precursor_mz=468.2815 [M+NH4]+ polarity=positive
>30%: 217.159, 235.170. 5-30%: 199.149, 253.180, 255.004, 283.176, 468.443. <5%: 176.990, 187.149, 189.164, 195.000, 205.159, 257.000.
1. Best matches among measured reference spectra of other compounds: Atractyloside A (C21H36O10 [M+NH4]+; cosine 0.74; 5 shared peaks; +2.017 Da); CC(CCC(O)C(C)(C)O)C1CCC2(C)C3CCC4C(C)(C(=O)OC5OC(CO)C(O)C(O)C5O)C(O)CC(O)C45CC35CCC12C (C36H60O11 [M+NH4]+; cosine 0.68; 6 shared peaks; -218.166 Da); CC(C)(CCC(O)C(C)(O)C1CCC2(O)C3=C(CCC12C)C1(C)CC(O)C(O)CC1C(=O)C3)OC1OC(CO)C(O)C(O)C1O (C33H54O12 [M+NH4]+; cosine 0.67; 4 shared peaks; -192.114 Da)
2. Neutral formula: C21H38O10
3. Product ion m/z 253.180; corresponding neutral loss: C6H17NO7
4. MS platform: Orbitrap ID-X
5. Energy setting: NCE 20%
